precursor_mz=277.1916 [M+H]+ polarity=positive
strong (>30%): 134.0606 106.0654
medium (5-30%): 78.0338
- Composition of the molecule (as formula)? C16H24N2O2
- State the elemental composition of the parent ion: C16H25N2O2+
- Fragment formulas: 134.0606 C8H8NO+, 106.0654 C7H8N+, 78.0338 C5H4N+
- Report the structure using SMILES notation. CC(C)C1OCCC1CNC(=O)CCc1ccccn1
- Instrument: Bruker timsTOF Pro 2
- Collision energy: 40 eV
- CCS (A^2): 169.5
